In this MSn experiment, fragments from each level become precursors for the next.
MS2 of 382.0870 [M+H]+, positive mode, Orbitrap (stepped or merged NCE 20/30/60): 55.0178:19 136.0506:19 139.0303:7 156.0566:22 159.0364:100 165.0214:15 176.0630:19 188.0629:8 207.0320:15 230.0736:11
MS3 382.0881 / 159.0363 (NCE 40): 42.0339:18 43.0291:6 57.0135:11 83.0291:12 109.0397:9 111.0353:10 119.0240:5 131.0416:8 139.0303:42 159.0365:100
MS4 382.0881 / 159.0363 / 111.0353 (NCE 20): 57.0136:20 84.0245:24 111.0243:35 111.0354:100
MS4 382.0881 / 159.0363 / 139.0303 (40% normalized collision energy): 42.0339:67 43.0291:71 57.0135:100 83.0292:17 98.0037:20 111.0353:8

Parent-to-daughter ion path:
C16H15ClF2N5O2+, minus C10H10ClN3O gives C6H5F2N2O+, minus CHFO gives C5H4FN2+
C16H15ClF2N5O2+, minus C10H10ClN3O gives C6H5F2N2O+, minus FH gives C6H4FN2O+
Formula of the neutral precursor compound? C16H14ClF2N5O2
Give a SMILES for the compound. n1c(C(F)F)c(C(=O)NCCc2nc(-c3ccc(Cl)cc3)no2)cn1C
